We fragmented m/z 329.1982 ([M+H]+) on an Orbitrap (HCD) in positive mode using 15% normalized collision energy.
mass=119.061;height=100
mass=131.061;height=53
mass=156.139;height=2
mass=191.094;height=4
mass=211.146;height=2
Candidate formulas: C13H27F3N4S (+0.2 ppm), C15H25FN4O3 (-0.4 ppm), C17H29ClN2O2 (-2.5 ppm), C18H24N4O2 (+3.0 ppm), C15H28ClF3N2 (+4.9 ppm); 14 CHNOPSFCl formulas within 5 ppm. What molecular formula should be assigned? C18H24N4O2. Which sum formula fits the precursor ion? C18H25N4O2+. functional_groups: urea, pyridine, pyrazole. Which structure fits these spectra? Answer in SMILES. O=C(NCc1cnn2ccccc12)NC1CCOC2(CCCC2)C1.
